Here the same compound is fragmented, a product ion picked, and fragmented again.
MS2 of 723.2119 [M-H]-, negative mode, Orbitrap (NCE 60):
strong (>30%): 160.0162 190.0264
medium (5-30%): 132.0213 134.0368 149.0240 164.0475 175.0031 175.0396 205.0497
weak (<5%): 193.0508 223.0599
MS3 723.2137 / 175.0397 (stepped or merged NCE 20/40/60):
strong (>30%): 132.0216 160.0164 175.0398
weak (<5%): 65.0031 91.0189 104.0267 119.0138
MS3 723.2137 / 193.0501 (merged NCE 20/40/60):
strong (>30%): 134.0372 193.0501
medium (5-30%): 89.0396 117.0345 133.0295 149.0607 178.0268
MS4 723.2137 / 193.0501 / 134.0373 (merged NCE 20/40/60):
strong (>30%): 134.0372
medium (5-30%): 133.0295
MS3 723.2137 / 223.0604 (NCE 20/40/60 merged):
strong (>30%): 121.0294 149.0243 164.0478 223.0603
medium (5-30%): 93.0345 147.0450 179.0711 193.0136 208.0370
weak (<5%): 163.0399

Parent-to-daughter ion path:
C33H39O18-, minus C23H32O15 gives C10H7O3-
C33H39O18-, minus C23H30O14 gives C10H9O4-, minus C2H3O2 gives C8H6O2-
C33H39O18-, minus C22H28O13 gives C11H11O5-
Question: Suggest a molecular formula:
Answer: C33H40O18
Question: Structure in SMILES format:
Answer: OC1C(O)C(COC2OC(CO)C(O)C(O)C2O)OC(OC(=O)C=Cc2cc(OC)c(O)c(OC)c2)C1OC(=O)C=Cc1ccc(O)c(OC)c1
Question: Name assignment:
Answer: 1-Sinapoyl-2-feruloylgentiobiose
Question: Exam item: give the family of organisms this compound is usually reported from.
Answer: Brassicaceae
